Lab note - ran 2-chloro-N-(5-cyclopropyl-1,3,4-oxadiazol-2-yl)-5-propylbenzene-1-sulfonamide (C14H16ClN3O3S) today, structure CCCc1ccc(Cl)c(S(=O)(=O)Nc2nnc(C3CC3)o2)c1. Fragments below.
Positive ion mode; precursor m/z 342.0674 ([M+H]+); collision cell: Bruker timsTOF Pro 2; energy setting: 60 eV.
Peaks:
m/z=125.0156 y=100 | m/z=117.0704 y=34 | m/z=115.0545 y=63 | m/z=103.0547 y=7 | m/z=99.0002 y=12 | m/z=91.0549 y=42 | m/z=90.0476 y=5 | m/z=89.0391 y=18
CCS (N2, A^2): 178.9
